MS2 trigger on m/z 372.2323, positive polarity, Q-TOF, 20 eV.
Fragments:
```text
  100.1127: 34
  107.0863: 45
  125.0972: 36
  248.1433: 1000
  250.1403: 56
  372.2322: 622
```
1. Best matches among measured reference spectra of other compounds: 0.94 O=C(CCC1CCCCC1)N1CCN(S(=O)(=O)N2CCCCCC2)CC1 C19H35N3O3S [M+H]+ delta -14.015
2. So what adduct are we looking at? [M+H]+
3. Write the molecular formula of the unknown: C18H33N3O3S
4. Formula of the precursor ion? C18H34N3O3S+
5. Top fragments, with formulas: 125.0972 C8H13O+; 107.0863 C8H11+; 100.1127 C6H14N+
6. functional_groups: amide, sulfonamide, piperazine
7. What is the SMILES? O=C(CCC1CCCC1)N1CCN(S(=O)(=O)N2CCCCCC2)CC1
8. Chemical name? 1-[4-(azepane-1-sulfonyl)piperazin-1-yl]-3-cyclopentylpropan-1-one
